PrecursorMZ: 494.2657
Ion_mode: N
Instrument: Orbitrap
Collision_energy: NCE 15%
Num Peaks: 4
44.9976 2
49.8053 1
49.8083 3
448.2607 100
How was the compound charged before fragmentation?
[M+HCOO]-
Which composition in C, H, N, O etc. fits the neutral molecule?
C27H35N3O3
Annotation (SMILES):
Cc1ccc(C23CC4CC(CC(C(=O)N5CCC6(CC5)NC(=O)N(C)C6=O)(C4)C2)C3)cc1C
